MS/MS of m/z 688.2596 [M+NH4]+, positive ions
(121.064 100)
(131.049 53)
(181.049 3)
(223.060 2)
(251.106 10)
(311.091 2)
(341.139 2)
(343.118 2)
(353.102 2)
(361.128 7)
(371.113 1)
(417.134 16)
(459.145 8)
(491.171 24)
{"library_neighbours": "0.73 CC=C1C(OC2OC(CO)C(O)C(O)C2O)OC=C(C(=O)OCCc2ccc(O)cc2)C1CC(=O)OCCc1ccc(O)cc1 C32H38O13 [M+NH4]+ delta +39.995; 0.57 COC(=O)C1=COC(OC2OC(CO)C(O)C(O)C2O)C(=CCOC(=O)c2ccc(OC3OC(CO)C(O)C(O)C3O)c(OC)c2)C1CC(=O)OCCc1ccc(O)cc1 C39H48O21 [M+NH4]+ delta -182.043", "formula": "C34H38O14", "smiles": "COC(=O)C1=COC(OC2OC(CO)C(O)C(O)C2O)C(=CCOC(=O)C=Cc2ccccc2)C1CC(=O)OCCc1ccc(O)cc1", "instrument": "Orbitrap ID-X", "collision_energy": "NCE 15%"}
